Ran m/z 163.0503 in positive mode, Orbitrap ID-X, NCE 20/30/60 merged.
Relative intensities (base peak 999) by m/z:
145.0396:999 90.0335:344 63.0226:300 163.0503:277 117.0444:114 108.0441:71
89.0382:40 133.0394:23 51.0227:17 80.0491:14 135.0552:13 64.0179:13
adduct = [M+H]+
neutral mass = 162.0429
neutral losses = H2O (water) to 145.0396, CH2O2 (formic acid (or H2O + CO)) to 117.0444
formula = C8H6N2O2
groups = carboxylic acid
smiles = O=C(O)c1ccc2cccnn12
